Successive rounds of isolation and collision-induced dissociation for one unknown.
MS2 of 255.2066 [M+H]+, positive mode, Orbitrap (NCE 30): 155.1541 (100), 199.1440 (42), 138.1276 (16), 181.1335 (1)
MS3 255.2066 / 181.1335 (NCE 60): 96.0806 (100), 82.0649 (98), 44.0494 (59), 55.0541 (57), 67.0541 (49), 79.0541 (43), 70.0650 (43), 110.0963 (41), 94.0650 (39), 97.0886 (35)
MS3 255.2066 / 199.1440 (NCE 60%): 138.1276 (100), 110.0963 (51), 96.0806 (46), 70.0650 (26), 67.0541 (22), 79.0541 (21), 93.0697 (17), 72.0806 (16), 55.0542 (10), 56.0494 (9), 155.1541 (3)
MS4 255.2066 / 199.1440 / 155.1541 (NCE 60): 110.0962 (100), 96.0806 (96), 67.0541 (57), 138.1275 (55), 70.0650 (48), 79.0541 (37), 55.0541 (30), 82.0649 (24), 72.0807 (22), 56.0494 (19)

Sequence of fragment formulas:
C14H27N2O2+, minus C4H10O gives C10H17N2O+
C14H27N2O2+, minus C4H8 gives C10H19N2O2+, minus CO2 gives C9H19N2+
FORMULA	C14H26N2O2
SMILES	CC(C)(C)OC(=O)N1CCCCC12CCCNC2
